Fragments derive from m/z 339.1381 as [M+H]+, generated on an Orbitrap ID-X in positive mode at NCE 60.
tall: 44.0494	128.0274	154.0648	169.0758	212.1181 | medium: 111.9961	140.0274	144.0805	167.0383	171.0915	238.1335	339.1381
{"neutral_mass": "338.1314", "formula": "C17H18N6S", "fragments": "212.1181 C13H14N3+, 128.0274 C4H6N3S+, 44.0494 C2H6N+", "smiles": "Cc1ccccc1-c1ccc(N2CCN(c3cnsn3)CC2)nn1"}
